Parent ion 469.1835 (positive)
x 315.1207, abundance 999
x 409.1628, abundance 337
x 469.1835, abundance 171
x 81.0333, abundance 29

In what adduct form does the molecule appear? [M+Na]+. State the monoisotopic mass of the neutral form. 446.1941. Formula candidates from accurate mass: C24H30O8 (+0.5 ppm), C17H30N6O6S (-1.1 ppm), C17H27F5N4O4 (-2.2 ppm), C16H28FN8O4P (-2.8 ppm); 92 CHNOPSFCl formulas within 5 ppm. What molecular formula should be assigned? C24H30O8. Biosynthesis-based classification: Terpenoids > Diterpenoids > Colensane and Clerodane diterpenoids. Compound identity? Gnaphalidin. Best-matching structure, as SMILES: CC(=O)OCC12C(=O)CC(C)C3(CC(c4ccoc4)OC3OC(C)=O)C1CCCC21CO1. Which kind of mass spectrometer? Orbitrap ID-X. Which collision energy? merged NCE 20/30/60.
